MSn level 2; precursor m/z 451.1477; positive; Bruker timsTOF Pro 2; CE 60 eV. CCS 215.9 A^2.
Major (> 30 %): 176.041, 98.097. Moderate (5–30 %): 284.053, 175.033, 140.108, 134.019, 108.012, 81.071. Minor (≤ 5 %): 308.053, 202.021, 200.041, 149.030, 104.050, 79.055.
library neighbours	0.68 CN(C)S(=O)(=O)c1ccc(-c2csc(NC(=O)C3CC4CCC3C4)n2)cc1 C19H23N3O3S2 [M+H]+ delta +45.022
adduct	[M+H]+
formula	C20H26N4O4S2
fragments	176.041 C9H8N2S+; 175.033 C9H7N2S+; 140.108 C8H14NO+; 108.012 C2H6NO2S+; 98.097 C6H12N+; 81.071 C6H9+
groups	amide; sulfonamide; benzene ring; thiazole
name	N-{4-[4-(dimethylsulfamoyl)phenyl]-1,3-thiazol-2-yl}-1-acetamidocyclohexane-1-carboxamide
smiles	CC(=O)NC1(C(=O)Nc2nc(-c3ccc(S(=O)(=O)N(C)C)cc3)cs2)CCCCC1
